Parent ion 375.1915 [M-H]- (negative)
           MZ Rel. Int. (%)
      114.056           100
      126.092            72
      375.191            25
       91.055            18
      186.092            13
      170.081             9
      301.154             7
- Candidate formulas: C21H29FN2OS (+0.8 ppm), C20H31ClF2O2 (+1.9 ppm), C20H28N2O5 (-2.8 ppm), C24H28N2S (+3.9 ppm), C11H30F2N8S2 (-4.0 ppm); 32 CHNOPSFCl formulas within 5 ppm
- So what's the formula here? C20H28N2O5
- Determine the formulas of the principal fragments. 126.092 C7H12NO-, 114.056 C5H8NO2-, 91.055 C7H7-
- What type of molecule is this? Organic acids and derivatives > Carboxylic acids and derivatives > Amino acids, peptides, and analogues
- Record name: enalapril
- Assigned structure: CCOC(=O)C(CCc1ccccc1)NC(C)C(=O)N1CCCC1C(=O)O
- Which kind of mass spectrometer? Orbitrap ID-X
- Energy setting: NCE 30
